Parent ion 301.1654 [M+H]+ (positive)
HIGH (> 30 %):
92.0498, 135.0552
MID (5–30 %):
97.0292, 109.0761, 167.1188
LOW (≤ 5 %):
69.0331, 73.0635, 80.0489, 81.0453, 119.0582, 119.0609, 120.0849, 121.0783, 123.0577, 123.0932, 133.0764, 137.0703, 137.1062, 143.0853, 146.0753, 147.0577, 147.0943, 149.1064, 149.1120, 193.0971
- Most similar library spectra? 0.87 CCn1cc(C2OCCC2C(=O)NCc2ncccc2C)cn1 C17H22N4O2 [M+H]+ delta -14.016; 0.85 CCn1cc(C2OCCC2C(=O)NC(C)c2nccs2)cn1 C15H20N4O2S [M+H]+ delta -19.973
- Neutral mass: 300.1586
- What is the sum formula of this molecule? C16H20N4O2
- Give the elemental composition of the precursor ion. C16H21N4O2+
- What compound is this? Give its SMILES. CCn1cc(C2OCCC2C(=O)NCc2ccccn2)cn1
- Instrument: Bruker timsTOF Pro 2
- Which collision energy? 40 eV
- CCS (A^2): 174.5
